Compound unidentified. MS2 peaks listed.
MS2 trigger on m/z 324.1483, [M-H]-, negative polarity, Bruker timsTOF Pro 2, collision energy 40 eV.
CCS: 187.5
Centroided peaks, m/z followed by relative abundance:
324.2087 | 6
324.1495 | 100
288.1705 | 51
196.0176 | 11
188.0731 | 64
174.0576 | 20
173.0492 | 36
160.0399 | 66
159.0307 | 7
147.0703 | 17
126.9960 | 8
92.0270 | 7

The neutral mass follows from [M-H]- as 324.1483 + 1.0073 = 325.1556 Da.
Accurate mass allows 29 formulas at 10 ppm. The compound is C16H24ClN3O2 (-0.4 ppm, 6 rings plus double bonds).
Working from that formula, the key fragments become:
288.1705 C16H22N3O2-, loss of hydrogen chloride (ClH)
196.0176 C9H7ClNO2-, loss of C7H16N2
188.0731 C11H10NO2-, loss of C5H13ClN2
174.0576 C10H8NO2-, loss of C6H15ClN2
160.0399 C9H6NO2-, loss of C7H17ClN2
Substructure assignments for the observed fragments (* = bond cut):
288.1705 *c1ccc(O)cc1C(=O)NC(C)CCN1CCN(C)CC1
196.0176 *C(C)NC(=O)c1cc(O)ccc1Cl
188.0731 *CCC(C)NC(=O)c1cc(O)ccc1*
174.0576 *CC(C)NC(=O)c1cc(O)ccc1*
Matched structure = 2-chloro-5-hydroxy-N-[4-(4-methylpiperazin-1-yl)butan-2-yl]benzamide, C16H24ClN3O2, C(=O)(NC(C)CCN1CCN(C)CC1)c1cc(O)ccc1Cl
